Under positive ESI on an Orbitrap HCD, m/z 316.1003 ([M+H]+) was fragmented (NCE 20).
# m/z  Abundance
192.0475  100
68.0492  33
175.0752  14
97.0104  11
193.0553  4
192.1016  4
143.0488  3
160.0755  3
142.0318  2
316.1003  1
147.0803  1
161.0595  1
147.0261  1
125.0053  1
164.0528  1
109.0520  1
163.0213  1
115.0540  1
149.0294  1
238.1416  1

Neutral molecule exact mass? 315.0929
Which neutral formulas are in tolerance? C17H17NO3S (+0.3 ppm), C10H17N7OS2 (-1.8 ppm), C17H15ClFN3 (-2.6 ppm), C10H11F6N5 (+3.7 ppm), C12H12F3N5O2 (-4.1 ppm); 25 CHNOPSFCl formulas within 5 ppm
What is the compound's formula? C17H17NO3S
Give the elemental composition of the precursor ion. C17H18NO3S+
Major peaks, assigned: 193.0553 C10H11NOS+; 192.0475 C10H10NOS+; 175.0752 C11H11O2+; 97.0104 C5H5S+; 68.0492 C4H6N+
Connectivity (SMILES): COc1ccccc1OCC#CCNC(=O)Cc1cccs1
